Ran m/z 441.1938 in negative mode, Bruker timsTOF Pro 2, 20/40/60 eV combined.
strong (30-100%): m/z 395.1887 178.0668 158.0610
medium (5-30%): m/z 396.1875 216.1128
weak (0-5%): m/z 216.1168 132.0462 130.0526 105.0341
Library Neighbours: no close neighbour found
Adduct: [M+HCOO]-
Formula: C22H25FN4O2
Fragments: 395.1887 C22H24FN4O2-, 216.1128 C12H14N3O-, 158.0610 C10H8NO-
Smiles: O=C(NCc1ccnc(N2CCCCC2)c1)c1cc(N2CCCC2=O)ccc1F
